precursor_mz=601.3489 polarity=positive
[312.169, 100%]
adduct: [2M+Na]+
neutral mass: 289.1790
formula: C16H23N3O2
fragments: 312.169 C16H23N3NaO2+
instrument: Bruker timsTOF Pro 2
collision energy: 40 eV
ccs: 249.0
